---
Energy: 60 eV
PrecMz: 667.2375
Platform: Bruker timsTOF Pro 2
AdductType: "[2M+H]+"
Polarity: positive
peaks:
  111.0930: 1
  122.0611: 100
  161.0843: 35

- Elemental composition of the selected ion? C32H39N6O6S2+
- Chemical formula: C16H19N3O3S
- Structure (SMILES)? C#CCOc1ccc(N(C)S(=O)(=O)c2cn(C(C)C)cn2)cc1
